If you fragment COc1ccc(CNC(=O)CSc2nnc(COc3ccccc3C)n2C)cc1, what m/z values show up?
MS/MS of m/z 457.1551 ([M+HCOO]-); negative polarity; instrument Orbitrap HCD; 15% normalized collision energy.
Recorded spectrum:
(44.998,1000)
(107.050,756)
(411.149,188)
